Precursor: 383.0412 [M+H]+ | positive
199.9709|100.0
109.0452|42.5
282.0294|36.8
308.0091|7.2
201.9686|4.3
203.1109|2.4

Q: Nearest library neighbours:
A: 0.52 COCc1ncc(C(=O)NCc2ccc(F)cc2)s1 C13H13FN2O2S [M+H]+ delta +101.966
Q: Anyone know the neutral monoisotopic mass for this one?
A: 382.0328
Q: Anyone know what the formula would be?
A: C16H16BrFN2O3
Q: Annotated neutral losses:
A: C2H5NO2 (glycine) to 308.0091
Q: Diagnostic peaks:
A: 109.0452 = fluorobenzyl
Q: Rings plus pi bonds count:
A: 9
Q: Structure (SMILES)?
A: CCn1cc(Br)cc1C(=O)N(CC(=O)O)Cc1ccc(F)cc1
Q: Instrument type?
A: Bruker timsTOF Pro 2
Q: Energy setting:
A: 20 eV
Q: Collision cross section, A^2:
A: 178.5
